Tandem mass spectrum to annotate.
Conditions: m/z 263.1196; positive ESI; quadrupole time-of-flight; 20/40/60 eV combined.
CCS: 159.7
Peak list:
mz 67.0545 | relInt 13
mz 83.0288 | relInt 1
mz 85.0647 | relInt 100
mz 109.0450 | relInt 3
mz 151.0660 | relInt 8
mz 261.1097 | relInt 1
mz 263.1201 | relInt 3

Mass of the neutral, [M+H]+ basis: 263.1196 - 1.0073 = 262.1123 Da
Of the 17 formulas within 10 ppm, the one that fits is C14H15FN2O2 (+2.2 ppm, RDBE 8).
Identify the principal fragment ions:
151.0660 C8H8FN2+, loss of C6H8O2
85.0647 C5H9O+, loss of C9H7FN2O
67.0545 C5H7+, loss of C9H9FN2O2
Here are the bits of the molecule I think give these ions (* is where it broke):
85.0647 *C1CCCCO1
So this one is 3-(3-fluoro-4-methylphenyl)-5-(oxan-2-yl)-1,2,4-oxadiazole, C14H15FN2O2, with SMILES Cc1ccc(-c2noc(C3CCCCO3)n2)cc1F.
Closely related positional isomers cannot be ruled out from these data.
